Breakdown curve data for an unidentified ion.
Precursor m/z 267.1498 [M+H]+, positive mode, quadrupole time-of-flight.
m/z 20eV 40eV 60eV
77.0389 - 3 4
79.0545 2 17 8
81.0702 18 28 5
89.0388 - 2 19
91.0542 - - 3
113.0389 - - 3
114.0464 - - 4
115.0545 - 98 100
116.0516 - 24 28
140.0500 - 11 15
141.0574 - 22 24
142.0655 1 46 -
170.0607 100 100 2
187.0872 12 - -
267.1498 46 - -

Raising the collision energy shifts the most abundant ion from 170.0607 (C11H8NO+) to 115.0545 (C9H7+).
Dominant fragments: 187.0872 C11H11N2O+; 170.0607 C11H8NO+; 142.0655 C10H8N+; 141.0574 C10H7N+; 140.0500 C10H6N+; 116.0516 C8H6N+; 115.0545 C9H7+; 89.0388 C7H5+. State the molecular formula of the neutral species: C17H18N2O. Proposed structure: CC12CC(CN1C(=O)c1ccc(C3(C#N)CC3)cc1)C2.
